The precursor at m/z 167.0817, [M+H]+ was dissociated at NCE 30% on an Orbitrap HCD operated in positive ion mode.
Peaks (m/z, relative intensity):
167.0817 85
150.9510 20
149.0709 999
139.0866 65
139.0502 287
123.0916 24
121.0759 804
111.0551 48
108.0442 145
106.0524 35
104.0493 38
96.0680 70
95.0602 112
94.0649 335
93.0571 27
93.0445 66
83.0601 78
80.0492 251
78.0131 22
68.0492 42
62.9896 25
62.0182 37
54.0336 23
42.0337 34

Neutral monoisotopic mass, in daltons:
166.0742
Ion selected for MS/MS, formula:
C8H11N2O2+
Note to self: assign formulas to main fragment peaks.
149.0709 C8H9N2O+; 139.0866 C7H11N2O+; 139.0502 C6H7N2O2+; 121.0759 C7H9N2+; 96.0680 C5H8N2+; 95.0602 C5H7N2+; 93.0445 C5H5N2+; 83.0601 C4H7N2+
Propose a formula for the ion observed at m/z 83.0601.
C4H7N2+
What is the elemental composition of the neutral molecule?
C8H10N2O2
Ring/double-bond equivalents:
5
List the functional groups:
carboxylic acid; pyrazole
Predicted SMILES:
n1(C)cc(C(=O)O)c(C2CC2)n1
